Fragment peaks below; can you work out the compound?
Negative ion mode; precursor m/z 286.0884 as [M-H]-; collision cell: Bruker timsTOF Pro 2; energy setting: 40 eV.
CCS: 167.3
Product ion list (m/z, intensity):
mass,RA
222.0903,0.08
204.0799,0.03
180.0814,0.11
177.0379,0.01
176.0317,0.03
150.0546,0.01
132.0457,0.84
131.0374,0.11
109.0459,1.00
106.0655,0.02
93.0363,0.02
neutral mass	287.0958
precursor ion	C16H13FNO3-
fragments	222.0903 C15H12NO-, 132.0457 C8H6NO-, 131.0374 C8H5NO-, 109.0459 C7H6F-
formula	C16H14FNO3
rdbe	10
groups	carboxylic acid, amide, benzene ring, aryl fluoride
smiles	Cc1cc(C(=O)O)ccc1NC(=O)Cc1ccccc1F
name	4-[2-(2-fluorophenyl)acetamido]-3-methylbenzoic acid
